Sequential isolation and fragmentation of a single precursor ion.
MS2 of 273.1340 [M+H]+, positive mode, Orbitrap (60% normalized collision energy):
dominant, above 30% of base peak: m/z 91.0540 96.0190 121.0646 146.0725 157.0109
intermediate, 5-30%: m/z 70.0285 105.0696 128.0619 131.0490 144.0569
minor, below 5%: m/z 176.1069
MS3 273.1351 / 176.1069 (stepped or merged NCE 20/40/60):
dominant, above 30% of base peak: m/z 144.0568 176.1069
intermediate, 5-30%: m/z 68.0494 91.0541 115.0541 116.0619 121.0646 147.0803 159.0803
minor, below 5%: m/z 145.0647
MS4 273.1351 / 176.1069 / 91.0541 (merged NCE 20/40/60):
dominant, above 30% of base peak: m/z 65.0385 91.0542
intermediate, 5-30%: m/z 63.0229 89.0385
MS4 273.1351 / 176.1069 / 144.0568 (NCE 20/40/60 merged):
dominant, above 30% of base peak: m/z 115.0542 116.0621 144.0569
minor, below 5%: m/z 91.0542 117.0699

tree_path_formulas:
C14H17N4O2+, minus C3H3N3O gives C11H14NO+, minus C4H7NO gives C7H7+
C14H17N4O2+, minus C3H3N3O gives C11H14NO+, minus CH6N gives C10H8O+
Formula	C14H16N4O2
Smiles	COc1ccc(C2CCN(C(=O)c3cn[nH]n3)C2)cc1
